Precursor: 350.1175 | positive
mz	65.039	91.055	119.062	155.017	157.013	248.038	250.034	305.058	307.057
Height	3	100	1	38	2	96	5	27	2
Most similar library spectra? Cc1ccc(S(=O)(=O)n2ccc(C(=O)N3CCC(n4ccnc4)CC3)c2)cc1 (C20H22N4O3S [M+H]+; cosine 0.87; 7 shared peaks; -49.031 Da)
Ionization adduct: [M+H]+
Formula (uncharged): C16H19N3O4S
How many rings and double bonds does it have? 9
Which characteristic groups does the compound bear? amide, benzene ring
Report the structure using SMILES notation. CCNC(=O)CNC(=O)c1ccn(S(=O)(=O)c2ccc(C)cc2)c1
Which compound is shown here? N-ethyl-2-{[1-(4-methylbenzenesulfonyl)-1H-pyrrol-3-yl]formamido}acetamide
Instrument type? Bruker timsTOF Pro 2
Energy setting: stepped 20/40/60 eV
CCS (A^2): 188.7
